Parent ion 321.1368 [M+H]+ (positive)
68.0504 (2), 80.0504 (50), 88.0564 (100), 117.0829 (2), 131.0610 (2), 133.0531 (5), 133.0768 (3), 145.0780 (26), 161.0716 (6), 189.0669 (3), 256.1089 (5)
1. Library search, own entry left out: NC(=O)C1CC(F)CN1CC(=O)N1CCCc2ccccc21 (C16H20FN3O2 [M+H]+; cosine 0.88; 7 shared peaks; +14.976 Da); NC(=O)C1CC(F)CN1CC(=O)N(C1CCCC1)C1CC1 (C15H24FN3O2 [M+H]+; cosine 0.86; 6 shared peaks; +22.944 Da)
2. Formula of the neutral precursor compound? C15H17FN4O3
3. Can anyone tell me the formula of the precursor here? C15H18FN4O3+
4. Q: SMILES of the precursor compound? NC(=O)C1CC(F)CN1CC(=O)N1CC(=O)Nc2ccccc21
5. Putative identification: (2S,4R)-4-fluoro-1-[2-oxo-2-(3-oxo-1,2,3,4-tetrahydroquinoxalin-1-yl)ethyl]pyrrolidine-2-carboxamide
6. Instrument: Bruker timsTOF Pro 2
7. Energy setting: 40 eV
8. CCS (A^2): 174.9
